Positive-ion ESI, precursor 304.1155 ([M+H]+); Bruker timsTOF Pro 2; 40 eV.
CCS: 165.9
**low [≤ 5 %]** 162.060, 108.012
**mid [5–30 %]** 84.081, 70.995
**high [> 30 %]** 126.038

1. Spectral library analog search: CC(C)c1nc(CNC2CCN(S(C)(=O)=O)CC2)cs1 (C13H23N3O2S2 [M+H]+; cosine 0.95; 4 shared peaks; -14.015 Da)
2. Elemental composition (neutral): C12H21N3O2S2
3. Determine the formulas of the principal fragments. 126.038 C6H8NS+, 84.081 C5H10N+
4. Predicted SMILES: CCc1nc(CNC2CCN(S(C)(=O)=O)CC2)cs1
